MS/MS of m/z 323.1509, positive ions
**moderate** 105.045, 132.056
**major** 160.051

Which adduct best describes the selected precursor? [M+H]+. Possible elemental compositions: C9H20FN8O2P (+1.7 ppm), C18H18N4O2 (+2.0 ppm), C7H21ClF2N8O2 (-2.4 ppm), C10H22N6O4S (+4.0 ppm); 39 CHNOPSFCl formulas within 10 ppm. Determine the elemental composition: C18H18N4O2. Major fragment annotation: 160.051 C8H6N3O+; 132.056 C7H6N3+. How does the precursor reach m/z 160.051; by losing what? C10H13NO. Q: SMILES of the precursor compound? Cc1nn2cccnc2c1C(=O)N1CCOC(c2ccccc2)C1. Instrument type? Bruker timsTOF Pro 2. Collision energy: 40 eV. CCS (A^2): 174.9.
